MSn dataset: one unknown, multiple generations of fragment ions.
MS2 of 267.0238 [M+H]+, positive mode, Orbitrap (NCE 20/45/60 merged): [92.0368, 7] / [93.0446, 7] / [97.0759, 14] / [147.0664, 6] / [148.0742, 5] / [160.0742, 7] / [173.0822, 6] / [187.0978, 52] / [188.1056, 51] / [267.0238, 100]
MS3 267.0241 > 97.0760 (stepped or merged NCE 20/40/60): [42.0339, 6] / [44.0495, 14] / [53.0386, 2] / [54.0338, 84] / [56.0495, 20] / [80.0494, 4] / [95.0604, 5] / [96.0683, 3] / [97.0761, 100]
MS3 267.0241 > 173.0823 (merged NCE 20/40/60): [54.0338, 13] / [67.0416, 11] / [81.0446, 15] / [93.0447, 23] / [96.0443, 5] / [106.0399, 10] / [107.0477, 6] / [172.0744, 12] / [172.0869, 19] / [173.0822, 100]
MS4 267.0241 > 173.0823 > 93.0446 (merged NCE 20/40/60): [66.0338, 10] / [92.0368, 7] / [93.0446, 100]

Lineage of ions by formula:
C10H12BrN4+ -(CH3Br)-> C9H9N4+ -(C4H4N2)-> C5H5N2+
Q: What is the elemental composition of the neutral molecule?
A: C10H11BrN4
Q: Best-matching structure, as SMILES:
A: Brc1c[nH]c(-c2nnc3n2CCCC3)c1
